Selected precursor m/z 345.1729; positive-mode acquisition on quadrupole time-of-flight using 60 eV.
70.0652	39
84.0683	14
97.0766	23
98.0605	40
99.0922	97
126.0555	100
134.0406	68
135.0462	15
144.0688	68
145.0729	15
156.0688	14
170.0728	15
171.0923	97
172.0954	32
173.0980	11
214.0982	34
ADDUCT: [M+H]+
FORMULA: C18H21FN4O2
DIAGNOSTIC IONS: 70.0652 = pyrrolinium (proline/pyrrolidine immonium)
SMILES: N#Cc1ccc(F)cc1CN1CCN(CCN2C(=O)CCC2=O)CC1
